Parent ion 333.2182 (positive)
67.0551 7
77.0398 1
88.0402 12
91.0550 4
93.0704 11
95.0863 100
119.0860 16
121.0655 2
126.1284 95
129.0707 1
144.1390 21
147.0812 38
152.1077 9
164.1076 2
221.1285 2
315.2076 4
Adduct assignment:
[M+H]+
Possible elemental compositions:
C19H28N2O3 (+2.8 ppm), C17H25FN6 (-4.7 ppm), C16H32N2O3S (-7.3 ppm); 18 CHNOPSFCl formulas within 10 ppm
Which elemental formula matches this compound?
C19H28N2O3
Are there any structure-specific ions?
91.0550 = benzyl/tropylium
Structural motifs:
alcohol; urea; benzene ring
Please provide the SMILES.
Cc1cccc2c1OCC(NC(=O)N(C)CC1CCCCC1O)C2
Which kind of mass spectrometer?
Bruker timsTOF Pro 2
CE:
40 eV
Collision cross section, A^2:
184.4
